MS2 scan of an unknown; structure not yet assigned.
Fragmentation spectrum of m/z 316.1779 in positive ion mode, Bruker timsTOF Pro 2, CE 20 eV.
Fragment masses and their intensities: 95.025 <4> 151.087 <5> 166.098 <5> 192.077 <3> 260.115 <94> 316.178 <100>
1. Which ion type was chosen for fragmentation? [M+H]+
2. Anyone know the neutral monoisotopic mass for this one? 315.1695
3. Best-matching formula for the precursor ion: C16H22N5O2+
4. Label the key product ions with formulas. 260.115 C12H14N5O2+; 192.077 C9H10N3O2+; 166.098 C8H12N3O+; 151.087 C8H11N2O+; 95.025 C4H3N2O+
5. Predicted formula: C16H21N5O2
6. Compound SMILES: Cn1cnc2c(c1=O)CCN(C(=O)c1cnn(C(C)(C)C)c1)C2
